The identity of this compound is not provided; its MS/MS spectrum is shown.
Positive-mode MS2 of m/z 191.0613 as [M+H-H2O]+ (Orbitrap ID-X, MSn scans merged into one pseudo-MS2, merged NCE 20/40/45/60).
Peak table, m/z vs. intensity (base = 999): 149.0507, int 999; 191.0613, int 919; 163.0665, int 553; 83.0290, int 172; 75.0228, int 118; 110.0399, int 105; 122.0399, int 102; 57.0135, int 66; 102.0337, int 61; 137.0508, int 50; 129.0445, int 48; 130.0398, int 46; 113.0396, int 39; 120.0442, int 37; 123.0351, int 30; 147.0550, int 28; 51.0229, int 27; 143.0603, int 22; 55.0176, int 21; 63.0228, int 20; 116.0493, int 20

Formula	C10H9FN2O2
Smiles	O=C(O)CCc1nc2c(F)cccc2[nH]1
